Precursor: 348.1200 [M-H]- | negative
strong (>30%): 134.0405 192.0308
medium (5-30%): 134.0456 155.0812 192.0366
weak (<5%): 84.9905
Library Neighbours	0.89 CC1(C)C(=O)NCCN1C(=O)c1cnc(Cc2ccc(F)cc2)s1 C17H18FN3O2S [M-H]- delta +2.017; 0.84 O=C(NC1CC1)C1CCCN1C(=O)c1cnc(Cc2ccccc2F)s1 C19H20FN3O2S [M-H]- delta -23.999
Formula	C17H20FN3O2S
Fragments	192.0308 C10H7FNS-; 155.0812 C7H11N2O2-
Rdbe	9
Groups	amide, benzene ring, thiazole, aryl fluoride
Smiles	CC(C)NC(=O)CCNC(=O)c1cnc(Cc2ccc(F)cc2)s1
Name	3-({2-[(4-fluorophenyl)methyl]-1,3-thiazol-5-yl}formamido)-N-(propan-2-yl)propanamide
Instrument	Bruker timsTOF Pro 2
Collision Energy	40 eV
Ccs	188.4
